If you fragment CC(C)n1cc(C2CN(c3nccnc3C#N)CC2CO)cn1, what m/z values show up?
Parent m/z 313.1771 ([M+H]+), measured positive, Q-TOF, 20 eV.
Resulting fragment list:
313.178 ... 100 C16H21N6O+; 271.130 ... 39 C13H15N6O+; 181.134 ... 15 C10H17N2O+; 139.087 ... 11 C7H11N2O+; 253.120 ... 8 C13H13N6+; 133.051 ... 6 C6H5N4+; 121.077 ... 4 C7H9N2+; 295.168 ... 4 C16H19N6+; 133.076 ... 3 C8H9N2+; 203.093 ... 3 C10H11N4O+
Collision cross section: 175.3
